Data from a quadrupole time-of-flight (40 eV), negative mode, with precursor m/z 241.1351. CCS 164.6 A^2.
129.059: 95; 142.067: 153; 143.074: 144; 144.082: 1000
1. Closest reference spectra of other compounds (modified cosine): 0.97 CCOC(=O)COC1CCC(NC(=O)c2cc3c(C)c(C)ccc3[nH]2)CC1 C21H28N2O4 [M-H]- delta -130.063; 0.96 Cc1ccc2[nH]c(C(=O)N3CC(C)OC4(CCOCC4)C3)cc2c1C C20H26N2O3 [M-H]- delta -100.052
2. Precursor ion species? [M-H]-
3. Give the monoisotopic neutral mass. 242.1419
4. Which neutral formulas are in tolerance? C15H18N2O (+1.9 ppm), C14H23ClO (-5.6 ppm), C10H18F4N2 (+7.3 ppm), C9H20F2N2O3 (-7.5 ppm), C8H15FN8 (+8.3 ppm); 8 CHNOPSFCl formulas within 10 ppm
5. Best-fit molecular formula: C15H18N2O
6. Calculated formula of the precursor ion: C15H17N2O-
7. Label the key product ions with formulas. 144.082 C10H10N-, 143.074 C10H9N-, 142.067 C10H8N-
8. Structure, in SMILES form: Cc1ccc2[nH]c(C(=O)NCC3CC3)cc2c1C
